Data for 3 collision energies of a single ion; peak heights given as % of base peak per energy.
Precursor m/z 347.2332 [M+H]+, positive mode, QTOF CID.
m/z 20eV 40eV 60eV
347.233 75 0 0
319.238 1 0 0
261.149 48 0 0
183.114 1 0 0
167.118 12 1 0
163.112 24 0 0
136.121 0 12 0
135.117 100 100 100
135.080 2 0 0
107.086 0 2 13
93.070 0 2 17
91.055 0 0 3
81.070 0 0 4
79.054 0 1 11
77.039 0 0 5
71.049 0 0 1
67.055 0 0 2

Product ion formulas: 167.118 C9H15N2O+, 163.112 C11H15O+, 135.117 C10H15+, 107.086 C8H11+, 93.070 C7H9+, 79.054 C6H7+. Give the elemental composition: C20H30N2O3. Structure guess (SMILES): O=C(N1CCN(C(=O)C23CC4CC(CC(C4)C2)C3)CC1)C1(O)CCC1.
